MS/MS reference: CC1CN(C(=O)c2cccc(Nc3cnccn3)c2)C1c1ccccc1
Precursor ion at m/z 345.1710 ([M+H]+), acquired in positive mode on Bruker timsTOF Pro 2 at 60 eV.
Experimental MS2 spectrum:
89.039:5[C7H5+] 91.055:7[C7H7+] 92.050:14[C6H6N+] 102.034:14[C7H4N+] 116.050:24[C8H6N+] 143.061:49 169.064:20 170.072:100[C10H8N3+]
